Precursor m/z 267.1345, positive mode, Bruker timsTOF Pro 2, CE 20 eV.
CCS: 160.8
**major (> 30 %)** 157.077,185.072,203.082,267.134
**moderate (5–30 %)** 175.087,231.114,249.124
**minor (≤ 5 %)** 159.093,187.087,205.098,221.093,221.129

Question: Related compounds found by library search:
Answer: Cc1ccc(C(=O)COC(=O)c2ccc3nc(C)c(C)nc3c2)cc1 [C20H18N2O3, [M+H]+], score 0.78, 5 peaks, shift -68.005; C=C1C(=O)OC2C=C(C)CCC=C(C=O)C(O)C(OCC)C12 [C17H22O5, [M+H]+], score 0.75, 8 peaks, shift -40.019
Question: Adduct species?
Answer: [M+H]+
Question: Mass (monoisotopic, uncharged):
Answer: 266.1267
Question: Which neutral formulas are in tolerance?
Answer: C13H24ClFS (+0.4 ppm), C13H18N2O4 (+2.1 ppm), C16H17F3 (-3.8 ppm), C11H15FN6O (-7.2 ppm), C14H19FN2S (+7.2 ppm); 17 CHNOPSFCl formulas within 10 ppm
Question: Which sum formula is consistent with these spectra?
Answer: C13H18N2O4
Question: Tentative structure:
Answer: C1C(OCC)CC1(O)CNc1cccc(C(=O)O)n1
